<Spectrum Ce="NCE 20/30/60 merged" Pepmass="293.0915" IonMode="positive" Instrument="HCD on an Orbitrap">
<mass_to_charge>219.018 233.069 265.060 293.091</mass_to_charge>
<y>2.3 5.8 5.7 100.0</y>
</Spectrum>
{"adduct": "[M+Na]+", "formula": "C13H19O4P", "rdbe": "5", "smiles": "c1ccccc1C(=O)C(C)P(=O)(OCC)OCC"}
